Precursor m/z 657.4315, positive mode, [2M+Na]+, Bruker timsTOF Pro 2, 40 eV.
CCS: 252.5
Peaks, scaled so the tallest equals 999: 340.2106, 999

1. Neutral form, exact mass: 317.2216
2. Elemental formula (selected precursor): C34H54N10NaO2+
3. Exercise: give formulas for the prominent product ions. 340.2106 C17H27N5NaO+
4. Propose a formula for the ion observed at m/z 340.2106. C17H27N5NaO+
5. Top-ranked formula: C17H27N5O
6. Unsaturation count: 7
7. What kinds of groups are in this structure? urea; pyrimidine
8. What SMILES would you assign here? O=C(NCCNc1ncccn1)N(CC1CC1)C1CCCCC1
